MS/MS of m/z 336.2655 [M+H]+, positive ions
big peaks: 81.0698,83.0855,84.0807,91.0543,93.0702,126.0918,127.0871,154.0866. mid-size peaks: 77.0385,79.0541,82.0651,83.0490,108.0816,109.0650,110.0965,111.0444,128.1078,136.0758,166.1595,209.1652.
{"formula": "C19H33N3O2", "fragments": "154.0866 C8H12NO2+, 127.0871 C6H11N2O+, 126.0918 C7H12NO+, 93.0702 C7H9+, 91.0543 C7H7+, 84.0807 C5H10N+, 83.0855 C6H11+, 81.0698 C6H9+", "smiles": "C1CN(C(=O)NC2CCN(C3CCCCC3)CC2)C2C(O)CCC12", "instrument": "Bruker timsTOF Pro 2", "collision_energy": "60 eV", "ccs": "185.3"}
